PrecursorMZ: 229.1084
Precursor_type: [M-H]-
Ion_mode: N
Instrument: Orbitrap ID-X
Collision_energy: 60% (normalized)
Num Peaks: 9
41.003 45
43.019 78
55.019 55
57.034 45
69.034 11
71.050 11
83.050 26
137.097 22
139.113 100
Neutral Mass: 230.1154
Precursor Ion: C11H17O5-
Fragments: 139.113 C9H15O-; 55.019 C3H3O-; 43.019 C2H3O-
Formula: C11H18O5
Rdbe: 3
Class: Medium-chain hydroxy acids and derivatives
Groups: carboxylic acid; alcohol
Smiles: C=C(C(=O)O)C(CCCCCCO)C(=O)O
Name: 2-(6-hydroxyhexyl)-3-methylidenebutanedioic acid
